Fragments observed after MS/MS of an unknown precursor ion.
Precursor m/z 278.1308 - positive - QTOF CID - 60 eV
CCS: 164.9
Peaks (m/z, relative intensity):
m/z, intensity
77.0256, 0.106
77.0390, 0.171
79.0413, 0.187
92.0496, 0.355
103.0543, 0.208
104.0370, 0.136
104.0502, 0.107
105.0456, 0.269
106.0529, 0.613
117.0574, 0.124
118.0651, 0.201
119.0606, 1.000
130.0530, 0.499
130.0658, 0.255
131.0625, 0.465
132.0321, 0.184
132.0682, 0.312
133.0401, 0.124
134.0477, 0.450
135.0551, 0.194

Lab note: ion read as [M+H]+, so M = 278.1308 - 1.0073 = 277.1235 Da.
Neutral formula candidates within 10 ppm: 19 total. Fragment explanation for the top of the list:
C15H20NO2P +1.3 ppm, 100%
C14H16FN3O2 +3.1 ppm, 100%
C14H19N3OS -4.9 ppm, 100%
C7H13F2N9O +8.7 ppm, 98%
Both C14H16FN3O2 and C15H20NO2P account for the product ions equally. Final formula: C14H16FN3O2 (+3.1 ppm, RDBE 8).
My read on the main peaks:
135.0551 C7H7N2O+, loss of C7H10FNO
134.0477 C7H6N2O+, loss of C7H11FNO
132.0682 C8H8N2+, loss of C6H9FNO2
132.0321 C7H4N2O+, loss of C7H13FNO
130.0530 C8H6N2+, loss of C6H11FNO2
119.0606 C7H7N2+, loss of C7H10FNO2
106.0529 C6H6N2+, loss of C8H11FNO2
104.0370 C6H4N2+, loss of C8H13FNO2
77.0390 C6H5+, loss of C8H12FN3O2; phenyl
Annotation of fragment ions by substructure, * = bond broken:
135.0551 *c1ccc2[nH]c(=O)n(*)c2c1
134.0477 *c1ccc2[nH]c(=O)n(*)c2c1
132.0321 *c1ccc2[nH]c(=O)n(*)c2c1
Structure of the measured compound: 3-cyclopropyl-N-(3-fluoropropyl)-2-oxo-2,3-dihydro-1H-1,3-benzodiazole-5-carboxamide, C14H16FN3O2, O=C(NCCCF)c1ccc2[nH]c(=O)n(C3CC3)c2c1.
